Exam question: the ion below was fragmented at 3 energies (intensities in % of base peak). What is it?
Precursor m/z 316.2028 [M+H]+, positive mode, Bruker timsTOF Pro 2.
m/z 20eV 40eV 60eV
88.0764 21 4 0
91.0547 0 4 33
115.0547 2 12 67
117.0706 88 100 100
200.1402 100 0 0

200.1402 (C9H18N3O2+) dominates at low energy and 117.0706 (C9H9+) at high energy.
Question: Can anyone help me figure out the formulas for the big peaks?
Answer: 200.1402 C9H18N3O2+, 117.0706 C9H9+, 115.0547 C9H7+, 91.0547 C7H7+, 88.0764 C4H10NO+
Question: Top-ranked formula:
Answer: C18H25N3O2
Question: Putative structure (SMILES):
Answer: C1Cc2ccccc2C1N(CCCO)Cc1noc(CCC)n1
Question: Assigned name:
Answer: 3-[(2,3-dihydro-1H-inden-1-yl)[(5-propyl-1,2,4-oxadiazol-3-yl)methyl]amino]propan-1-ol
